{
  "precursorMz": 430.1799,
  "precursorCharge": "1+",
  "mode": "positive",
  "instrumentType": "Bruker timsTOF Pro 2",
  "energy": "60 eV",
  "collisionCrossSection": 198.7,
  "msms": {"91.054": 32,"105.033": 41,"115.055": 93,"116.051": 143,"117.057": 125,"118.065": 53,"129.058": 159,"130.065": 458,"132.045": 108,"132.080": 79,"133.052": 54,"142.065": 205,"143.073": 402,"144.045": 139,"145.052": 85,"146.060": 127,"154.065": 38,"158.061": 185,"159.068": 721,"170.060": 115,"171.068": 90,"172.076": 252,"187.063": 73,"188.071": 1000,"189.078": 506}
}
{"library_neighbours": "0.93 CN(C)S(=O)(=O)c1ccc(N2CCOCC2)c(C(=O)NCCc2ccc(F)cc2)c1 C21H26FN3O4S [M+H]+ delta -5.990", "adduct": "[M+H]+", "formula": "C22H27N3O4S", "fragments": "189.078 C11H11NO2+; 188.071 C11H10NO2+; 172.076 C11H10NO+; 159.068 C10H9NO+; 158.061 C10H8NO+; 143.073 C10H9N+; 142.065 C10H8N+; 130.065 C9H8N+", "smiles": "CN(C)S(=O)(=O)c1ccc(N2CCOCC2)c(C(=O)N2CCCc3ccccc32)c1", "name": "N,N-dimethyl-4-(morpholin-4-yl)-3-(1,2,3,4-tetrahydroquinoline-1-carbonyl)benzene-1-sulfonamide"}
